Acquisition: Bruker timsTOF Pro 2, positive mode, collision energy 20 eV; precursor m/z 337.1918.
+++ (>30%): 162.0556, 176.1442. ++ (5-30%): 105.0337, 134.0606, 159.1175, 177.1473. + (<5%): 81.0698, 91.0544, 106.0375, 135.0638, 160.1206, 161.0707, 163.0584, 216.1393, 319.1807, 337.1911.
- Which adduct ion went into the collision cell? [M+H]+
- MONOISOTOPIC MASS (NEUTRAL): 336.1838
- Formula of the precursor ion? C21H25N2O2+
- Peak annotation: 176.1442 C12H18N+; 162.0556 C9H8NO2+; 159.1175 C12H15+; 134.0606 C8H8NO+; 105.0337 C7H5O+; 91.0544 C7H7+
- Fragment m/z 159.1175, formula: C12H15+
- Identify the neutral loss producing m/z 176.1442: C9H7NO2
- Peaks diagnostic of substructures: 105.0337 = benzoyl, 91.0544 = benzyl/tropylium
- What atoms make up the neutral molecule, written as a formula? C21H24N2O2
- Unsaturation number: 11
- Substructures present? amide, benzene ring
- What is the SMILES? O=C(CNC(=O)c1ccccc1)NC1CCC(c2ccccc2)CC1
